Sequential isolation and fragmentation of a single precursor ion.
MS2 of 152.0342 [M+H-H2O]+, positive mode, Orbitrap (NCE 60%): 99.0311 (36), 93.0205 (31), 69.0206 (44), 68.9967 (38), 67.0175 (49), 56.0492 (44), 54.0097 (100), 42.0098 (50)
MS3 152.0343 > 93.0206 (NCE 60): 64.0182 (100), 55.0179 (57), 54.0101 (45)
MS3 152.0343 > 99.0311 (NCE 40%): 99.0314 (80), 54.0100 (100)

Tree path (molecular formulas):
C7H6NO3+ -(C2H3O2)-> C5H3NO+
Question: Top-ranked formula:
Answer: C7H7NO4
Question: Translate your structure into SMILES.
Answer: O=C(O)c1c(OC)cc[nH]c1=O
